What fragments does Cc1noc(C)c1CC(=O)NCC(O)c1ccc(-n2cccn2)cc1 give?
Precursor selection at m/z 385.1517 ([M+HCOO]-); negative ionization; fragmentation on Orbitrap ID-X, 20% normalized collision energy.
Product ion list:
strong (>30%): 339.145 [C18H19N4O3-]
medium (5-30%): 44.998 112.040 298.119
weak (<5%): 126.055 144.045 [C9H6NO-] 195.076
